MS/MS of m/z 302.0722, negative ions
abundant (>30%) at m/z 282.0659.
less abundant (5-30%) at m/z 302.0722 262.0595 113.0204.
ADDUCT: [M-H]-
CANDIDATE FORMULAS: C13H10F5N3 (0.0 ppm), C11H7F2N9 (+0.8 ppm), C9H18FNO7S (+2.2 ppm), C12H15ClFN3O3 (+2.9 ppm), C18H10FN3O (-4.3 ppm); 24 CHNOPSFCl formulas within 5 ppm
FORMULA: C13H10F5N3
RDBE: 8
SMILES: Cc1nc(NCc2c(F)cccc2F)cc(C(F)(F)F)n1
INSTRUMENT: Orbitrap ID-X
COLLISION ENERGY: NCE 20
